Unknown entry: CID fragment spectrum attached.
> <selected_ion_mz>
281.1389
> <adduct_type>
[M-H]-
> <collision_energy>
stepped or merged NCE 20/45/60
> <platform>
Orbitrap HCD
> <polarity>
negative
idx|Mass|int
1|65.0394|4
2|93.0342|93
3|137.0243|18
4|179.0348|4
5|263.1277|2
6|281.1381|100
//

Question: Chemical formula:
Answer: C15H22O5
Question: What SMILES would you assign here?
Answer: CC(CO)CCCC(C)(O)c1ccc(C(=O)O)cc1O
Question: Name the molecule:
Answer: 12-Hydroxysydonic acid
Question: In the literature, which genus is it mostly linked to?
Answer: Penicillium
